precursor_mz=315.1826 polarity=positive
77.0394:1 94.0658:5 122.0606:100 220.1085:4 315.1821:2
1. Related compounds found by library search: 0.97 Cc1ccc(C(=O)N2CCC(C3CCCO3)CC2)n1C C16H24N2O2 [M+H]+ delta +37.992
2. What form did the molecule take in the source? [M+H]+
3. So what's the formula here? C17H22N4O2
4. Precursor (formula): C17H23N4O2+
5. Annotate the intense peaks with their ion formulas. 220.1085 C11H14N3O2+, 122.0606 C7H8NO+, 94.0658 C6H8N+
6. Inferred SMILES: Cc1nnc(C2CC23CCN(C(=O)c2ccc(C)n2C)CC3)o1
7. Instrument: Bruker timsTOF Pro 2
8. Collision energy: stepped 20/40/60 eV
9. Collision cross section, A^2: 173.3
